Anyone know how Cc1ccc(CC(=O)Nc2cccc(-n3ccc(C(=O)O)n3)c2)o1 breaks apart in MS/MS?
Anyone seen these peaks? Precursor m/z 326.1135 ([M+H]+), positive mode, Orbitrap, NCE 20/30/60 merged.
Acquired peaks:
43.018 4 C2H3O+
65.038 2 C5H5+
67.054 4 C5H7+
95.049 100 C6H7O+
129.044 2
131.060 3
142.052 5 C9H6N2+
156.055 2 C9H6N3+
159.055 2 C9H7N2O+
186.066 3 C10H8N3O+
203.069 2 C10H9N3O2+
214.061 5 C11H8N3O2+
226.061 3 C12H8N3O2+
230.056 12 C11H8N3O3+
308.103 4 C17H14N3O3+
326.114 26 C17H16N3O4+
